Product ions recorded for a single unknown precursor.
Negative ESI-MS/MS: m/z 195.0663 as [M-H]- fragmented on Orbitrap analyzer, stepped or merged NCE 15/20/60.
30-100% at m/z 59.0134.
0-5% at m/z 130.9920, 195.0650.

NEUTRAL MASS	196.0736
PRECURSOR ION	C10H11O4-
FRAGMENTS	59.0134 C2H3O2-
DIAGNOSTIC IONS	59.0134 = acetate or sugar cross-ring ion
FORMULA	C10H12O4
RDBE	5
SMILES	CC(=O)OCCc1ccc(O)c(O)c1
NAME	Hydroxytyrosol Acetate
